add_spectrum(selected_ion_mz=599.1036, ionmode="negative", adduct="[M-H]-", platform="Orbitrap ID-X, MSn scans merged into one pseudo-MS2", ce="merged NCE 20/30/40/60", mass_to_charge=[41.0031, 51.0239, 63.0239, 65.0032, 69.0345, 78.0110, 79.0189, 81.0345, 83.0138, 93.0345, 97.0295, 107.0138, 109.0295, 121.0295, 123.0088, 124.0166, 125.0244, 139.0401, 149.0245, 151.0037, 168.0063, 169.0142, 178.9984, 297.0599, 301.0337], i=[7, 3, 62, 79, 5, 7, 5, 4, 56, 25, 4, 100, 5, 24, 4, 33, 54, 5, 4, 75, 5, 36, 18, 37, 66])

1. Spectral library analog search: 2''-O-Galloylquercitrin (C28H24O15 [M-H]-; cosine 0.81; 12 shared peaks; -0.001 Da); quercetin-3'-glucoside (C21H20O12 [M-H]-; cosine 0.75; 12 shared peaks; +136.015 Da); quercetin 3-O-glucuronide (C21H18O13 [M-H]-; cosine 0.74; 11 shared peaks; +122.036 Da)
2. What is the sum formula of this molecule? C28H24O15
3. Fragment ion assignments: 151.0037 C7H3O4-; 107.0138 C6H3O2-; 83.0138 C4H3O2-; 65.0032 C4HO-; 63.0239 C5H3-
4. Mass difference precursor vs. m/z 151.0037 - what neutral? C21H20O11
5. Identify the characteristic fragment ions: 169.0142 = gallate; 151.0037 = flavonoid A-ring RDA ion (1,3A-)
6. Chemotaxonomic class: Phenylpropanoids and polyketides > Flavonoids > Flavonoid glycosides
7. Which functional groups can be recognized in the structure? ester; phenol; alcohol; benzene ring
8. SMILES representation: CC1OC(Oc2c(-c3ccc(O)c(O)c3)oc3cc(O)cc(O)c3c2=O)C(O)C(OC(=O)c2cc(O)c(O)c(O)c2)C1O
9. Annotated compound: 3''-Galloylquercitrin
